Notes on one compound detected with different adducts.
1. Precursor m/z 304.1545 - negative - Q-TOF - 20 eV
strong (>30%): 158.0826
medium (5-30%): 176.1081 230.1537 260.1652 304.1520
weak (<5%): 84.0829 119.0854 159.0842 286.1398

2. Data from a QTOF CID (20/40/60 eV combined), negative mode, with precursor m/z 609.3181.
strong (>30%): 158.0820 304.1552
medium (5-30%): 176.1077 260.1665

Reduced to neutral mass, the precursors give 305.1618 from 304.1545 as [M-H]-, 305.1627 from 609.3181 as [2M-H]-.
FORMULA	C17H23NO4
FRAGMENTS	from the [M-H]- precursor, 260.1652 C16H22NO2-, 230.1537 C15H20NO-, 176.1081 C11H14NO-, 158.0826 C7H12NO3-, 119.0854 C9H11-
SMILES	Cc1cccc(C(C)C(=O)N(CC(=O)O)C2CCOCC2)c1
